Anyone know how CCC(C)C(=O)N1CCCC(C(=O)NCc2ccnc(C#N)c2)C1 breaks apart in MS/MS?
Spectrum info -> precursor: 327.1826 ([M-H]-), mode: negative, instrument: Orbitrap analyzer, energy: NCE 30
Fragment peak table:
100.0763 , 3 / 103.0298 , 5 / 110.0606 , 3 / 158.0353 , 16 / 214.0979 , 4 / 243.1244 , 100 / 327.1822 , 24
